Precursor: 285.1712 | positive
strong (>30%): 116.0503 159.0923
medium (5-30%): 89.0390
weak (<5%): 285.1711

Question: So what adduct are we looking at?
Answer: [M+H]+
Question: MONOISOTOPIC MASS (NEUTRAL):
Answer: 284.1637
Question: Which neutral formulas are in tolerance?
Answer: C16H20N4O (+0.7 ppm), C13H21FN4O2 (-3.3 ppm), C9H17FN10 (+6.2 ppm), C10H22F2N4O3 (-7.3 ppm), C11H26FN2O3P (-9.1 ppm); 17 CHNOPSFCl formulas within 10 ppm
Question: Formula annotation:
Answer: C16H20N4O
Question: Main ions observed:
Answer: 159.0923 C10H11N2+, 116.0503 C8H6N+, 89.0390 C7H5+
Question: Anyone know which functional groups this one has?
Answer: tertiary amine; nitrile; benzene ring
Question: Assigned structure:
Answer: CN(Cc1ccc(C#N)cc1)Cc1nnc(C(C)(C)C)o1
Question: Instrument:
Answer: Bruker timsTOF Pro 2
Question: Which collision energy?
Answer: 20/40/60 eV combined
Question: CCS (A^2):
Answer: 178.6
